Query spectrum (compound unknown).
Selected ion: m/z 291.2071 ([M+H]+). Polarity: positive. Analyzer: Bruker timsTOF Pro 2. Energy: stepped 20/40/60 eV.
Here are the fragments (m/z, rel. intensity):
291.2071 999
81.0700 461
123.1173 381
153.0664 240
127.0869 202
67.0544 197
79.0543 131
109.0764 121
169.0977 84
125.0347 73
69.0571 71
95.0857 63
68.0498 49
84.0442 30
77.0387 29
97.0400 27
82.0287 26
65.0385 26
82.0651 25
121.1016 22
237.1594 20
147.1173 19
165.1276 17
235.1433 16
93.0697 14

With [M+H]+ as the ion type, we get M = 291.2071 - 1.0073 = 290.1998.
Candidates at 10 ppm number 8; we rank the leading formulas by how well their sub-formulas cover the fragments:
C17H26N2O2 +1.4 ppm, 97%
C10H23FN8O +6.7 ppm, 81%
C10H26N8S -1.0 ppm, 66%
C15H25F3N2 +9.8 ppm, 66%
Fragment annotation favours C17H26N2O2, with a +1.4 ppm error and RDBE of 6.
Breaking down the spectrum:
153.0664 C7H9N2O2+, loss of C10H18
127.0869 C6H11N2O+, loss of C11H16O
123.1173 C9H15+, loss of C8H12N2O2
81.0700 C6H9+, loss of C11H18N2O2
67.0544 C5H7+, loss of C12H20N2O2
Matched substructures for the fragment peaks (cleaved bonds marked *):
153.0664 *C(=O)N1CCC(O)(CC#N)C1
127.0869 *N1CCC(O)(CC#N)C1
123.1173 *C(C1CCC1)C1CCC1
In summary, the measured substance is N#CCC1(O)CCN(C(=O)CC(C2CCC2)C2CCC2)C1, of composition C17H26N2O2.
